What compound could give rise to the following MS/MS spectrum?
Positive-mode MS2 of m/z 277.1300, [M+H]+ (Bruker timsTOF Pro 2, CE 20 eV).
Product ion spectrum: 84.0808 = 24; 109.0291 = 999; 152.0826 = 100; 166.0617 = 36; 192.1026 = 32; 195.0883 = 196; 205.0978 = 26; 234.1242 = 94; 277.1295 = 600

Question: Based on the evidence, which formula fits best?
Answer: C13H16N4O3
Question: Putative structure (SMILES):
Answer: Cc1occc1C(=O)N1CCCC(c2nnc(N)o2)C1
